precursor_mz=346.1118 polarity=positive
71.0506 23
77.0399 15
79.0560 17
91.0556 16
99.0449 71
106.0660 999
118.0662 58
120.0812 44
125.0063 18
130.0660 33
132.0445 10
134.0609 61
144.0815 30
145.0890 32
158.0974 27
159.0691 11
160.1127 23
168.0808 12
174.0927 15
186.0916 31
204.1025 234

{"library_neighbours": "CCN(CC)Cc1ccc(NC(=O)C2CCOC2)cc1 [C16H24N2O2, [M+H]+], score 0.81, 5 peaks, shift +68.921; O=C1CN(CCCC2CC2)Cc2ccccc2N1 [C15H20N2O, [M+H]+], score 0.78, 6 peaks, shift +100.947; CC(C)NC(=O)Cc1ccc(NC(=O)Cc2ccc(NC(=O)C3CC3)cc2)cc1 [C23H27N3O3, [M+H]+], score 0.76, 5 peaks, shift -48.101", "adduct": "[M+H]+", "formula": "C18H19NO4S", "precursor_ion": "C18H20NO4S+", "smiles": "c1ccc(NC(=O)C2CCOC2)c(CS(=O)(=O)c2ccccc2)c1", "instrument": "Bruker timsTOF Pro 2", "collision_energy": "40 eV"}
